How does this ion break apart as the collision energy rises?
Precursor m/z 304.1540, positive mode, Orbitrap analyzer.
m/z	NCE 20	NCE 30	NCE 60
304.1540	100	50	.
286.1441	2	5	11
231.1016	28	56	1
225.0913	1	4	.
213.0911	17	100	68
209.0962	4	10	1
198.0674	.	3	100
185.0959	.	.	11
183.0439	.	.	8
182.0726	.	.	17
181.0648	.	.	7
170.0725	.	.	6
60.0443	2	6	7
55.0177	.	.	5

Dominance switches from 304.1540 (C17H22NO4+) to 198.0674 (C13H10O2+) across the collision energy range.
Which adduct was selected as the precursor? [M+H]+
Top-ranked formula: C17H21NO4
Inferred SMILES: COc1ccc2c3c1OC1CC(O)C=CC31CC[N+](C)([O-])C2
Compound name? Galanthamine N-Oxide
Taxonomic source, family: Amaryllidaceae
